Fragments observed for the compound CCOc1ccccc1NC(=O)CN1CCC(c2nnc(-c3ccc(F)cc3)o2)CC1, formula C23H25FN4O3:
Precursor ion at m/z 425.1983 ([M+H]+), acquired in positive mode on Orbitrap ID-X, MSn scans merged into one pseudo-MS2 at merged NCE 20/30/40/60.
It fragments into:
42.0338 (38)
44.0494 (84)
53.0385 (72)
68.0493 (52)
70.0650 (31)
80.0493 (31)
94.0650 (32)
96.0805 (766)
123.0238 (27)
217.0771 (186)
260.1192 (999)
425.1982 (146)
